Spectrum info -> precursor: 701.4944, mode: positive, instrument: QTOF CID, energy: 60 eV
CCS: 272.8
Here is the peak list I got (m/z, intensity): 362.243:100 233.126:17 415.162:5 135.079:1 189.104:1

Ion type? [2M+Na]+. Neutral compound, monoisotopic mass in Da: 339.2522. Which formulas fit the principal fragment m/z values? 362.243 C18H33N3NaO3+, 233.126 C11H18N2NaO2+. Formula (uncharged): C18H33N3O3. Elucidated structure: CCCC1CN(C(=O)NC2CCCC(C(=O)NC(C)C)C2)CCO1.
